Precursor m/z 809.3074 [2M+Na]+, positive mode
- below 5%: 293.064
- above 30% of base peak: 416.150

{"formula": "C21H20FN5O2", "instrument": "Bruker timsTOF Pro 2", "collision_energy": "stepped 20/40/60 eV", "ccs": "269.1"}
